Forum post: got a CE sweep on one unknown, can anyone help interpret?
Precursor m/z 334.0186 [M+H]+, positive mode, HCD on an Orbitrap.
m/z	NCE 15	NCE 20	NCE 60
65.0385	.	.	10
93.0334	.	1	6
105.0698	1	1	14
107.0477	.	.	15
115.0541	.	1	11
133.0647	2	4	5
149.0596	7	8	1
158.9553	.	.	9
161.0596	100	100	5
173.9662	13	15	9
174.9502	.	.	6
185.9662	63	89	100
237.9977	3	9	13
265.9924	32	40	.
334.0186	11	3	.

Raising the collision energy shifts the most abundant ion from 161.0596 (C10H9O2+) to 185.9662 (C5H5BrN3+).
FRAGMENTS	265.9924 C10H9BrN3O+, 237.9977 C9H9BrN3+, 185.9662 C5H5BrN3+, 173.9662 C4H5BrN3+, 161.0596 C10H9O2+, 115.0541 C9H7+, 107.0477 C5H5N3+, 105.0698 C8H9+
FORMULA	C14H12BrN3O2
SMILES	Brc1cnc(NCC(c2ccco2)c2ccco2)nc1
